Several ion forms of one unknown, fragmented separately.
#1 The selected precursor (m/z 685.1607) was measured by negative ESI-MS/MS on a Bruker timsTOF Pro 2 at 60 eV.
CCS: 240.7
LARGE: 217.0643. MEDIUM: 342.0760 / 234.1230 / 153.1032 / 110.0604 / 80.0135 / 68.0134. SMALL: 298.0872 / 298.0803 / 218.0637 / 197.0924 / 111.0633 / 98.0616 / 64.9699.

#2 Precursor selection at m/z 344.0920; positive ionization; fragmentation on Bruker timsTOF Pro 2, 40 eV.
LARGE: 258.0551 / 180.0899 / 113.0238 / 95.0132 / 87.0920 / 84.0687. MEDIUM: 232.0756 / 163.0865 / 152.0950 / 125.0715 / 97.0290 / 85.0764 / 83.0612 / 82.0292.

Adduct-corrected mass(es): 343.0840 from 685.1607 as [2M-H]-, 343.0847 from 344.0920 as [M+H]+.
Question: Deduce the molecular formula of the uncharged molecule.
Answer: C13H17N3O6S
Question: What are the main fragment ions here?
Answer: from the [M+H]+ precursor, 258.0551 C9H12N3O4S+; 180.0899 C9H12N2O2+; 113.0238 C5H5O3+; 95.0132 C5H3O2+; 87.0920 C4H11N2+
Question: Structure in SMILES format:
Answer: O=C(O)C1(C(=O)N2CCN(S(=O)(=O)Cc3ccon3)CC2)CC1
